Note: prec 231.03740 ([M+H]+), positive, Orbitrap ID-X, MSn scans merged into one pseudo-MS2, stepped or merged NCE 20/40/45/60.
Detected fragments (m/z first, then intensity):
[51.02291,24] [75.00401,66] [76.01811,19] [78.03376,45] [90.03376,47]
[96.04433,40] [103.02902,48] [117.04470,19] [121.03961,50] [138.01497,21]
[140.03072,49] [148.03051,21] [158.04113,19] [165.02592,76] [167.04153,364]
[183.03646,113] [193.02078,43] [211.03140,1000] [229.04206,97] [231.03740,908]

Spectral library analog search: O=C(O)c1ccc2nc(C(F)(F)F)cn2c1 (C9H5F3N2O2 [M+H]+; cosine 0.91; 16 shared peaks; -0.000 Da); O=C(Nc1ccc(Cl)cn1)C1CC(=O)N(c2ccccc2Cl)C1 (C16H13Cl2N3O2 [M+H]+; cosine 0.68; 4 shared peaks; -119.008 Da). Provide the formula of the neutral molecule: C9H5F3N2O2. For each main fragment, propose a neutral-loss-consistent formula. 211.03140 C9H5F2N2O2+; 193.02078 C9H3F2N2O+; 183.03646 C8H5F2N2O+; 167.04153 C8H5F2N2+; 165.02592 C8H3F2N2+. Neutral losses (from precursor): FH (hydrogen fluoride) to 211.03140. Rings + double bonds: 7. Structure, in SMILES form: O=C(O)c1ccn2cc(C(F)(F)F)nc2c1. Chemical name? 2-(trifluoromethyl)imidazo[1,2-a]pyridine-7-carboxylic acid.
